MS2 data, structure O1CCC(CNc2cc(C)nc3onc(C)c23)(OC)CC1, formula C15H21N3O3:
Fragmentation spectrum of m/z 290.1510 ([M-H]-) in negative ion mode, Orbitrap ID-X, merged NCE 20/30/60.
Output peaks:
>30% at m/z 228.1136 [C13H14N3O-]; 258.1234 [C14H16N3O2-]; 290.1503 [C15H20N3O3-].
5-30% at m/z 161.0588 [C8H7N3O-]; 162.0667 [C8H8N3O-]; 174.0668 [C9H8N3O-].
